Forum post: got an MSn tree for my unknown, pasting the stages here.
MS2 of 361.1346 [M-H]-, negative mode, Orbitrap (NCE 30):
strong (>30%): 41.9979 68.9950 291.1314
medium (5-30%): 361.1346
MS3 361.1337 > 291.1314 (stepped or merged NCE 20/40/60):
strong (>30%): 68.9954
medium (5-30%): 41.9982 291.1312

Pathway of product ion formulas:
C14H19F6N2O2- -(CHF3)-> C13H18F3N2O2-
1. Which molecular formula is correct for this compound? C14H20F6N2O2
2. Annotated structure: CC1(C)CC(NC(=O)C(F)(F)F)CC(C)(CNC(=O)C(F)(F)F)C1
